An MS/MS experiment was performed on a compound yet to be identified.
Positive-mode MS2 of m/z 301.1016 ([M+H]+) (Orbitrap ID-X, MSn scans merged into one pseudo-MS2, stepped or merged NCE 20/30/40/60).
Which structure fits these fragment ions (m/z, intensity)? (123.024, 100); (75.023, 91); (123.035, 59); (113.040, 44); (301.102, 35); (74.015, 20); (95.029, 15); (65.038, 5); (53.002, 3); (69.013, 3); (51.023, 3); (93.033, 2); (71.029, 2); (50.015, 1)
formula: C13H17FN2O3S
groups: amide, sulfonamide, benzene ring, aryl fluoride
smiles: CS(=O)(=O)N1CCCN(C(=O)c2ccc(F)cc2)CC1
